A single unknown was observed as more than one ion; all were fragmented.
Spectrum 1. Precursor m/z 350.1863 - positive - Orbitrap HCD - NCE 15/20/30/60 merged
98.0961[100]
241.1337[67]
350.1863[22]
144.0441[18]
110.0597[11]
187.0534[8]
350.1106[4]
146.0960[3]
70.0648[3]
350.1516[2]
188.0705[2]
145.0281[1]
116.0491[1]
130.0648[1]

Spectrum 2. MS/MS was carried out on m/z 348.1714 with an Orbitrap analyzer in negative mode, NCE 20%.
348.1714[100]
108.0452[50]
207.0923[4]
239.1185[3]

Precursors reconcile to 349.1790 from 350.1863 as [M+H]+, 349.1787 from 348.1714 as [M-H]-.
Formula: C21H23N3O2. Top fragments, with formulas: from the [M+H]+ precursor, 241.1337 C15H17N2O+; 144.0441 C9H6NO+; 110.0597 C6H8NO+; 98.0961 C6H12N+. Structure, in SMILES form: c1c(OCC2CCN(C(=O)c3cc4ccccc4[nH]3)CC2)ccnc1C.
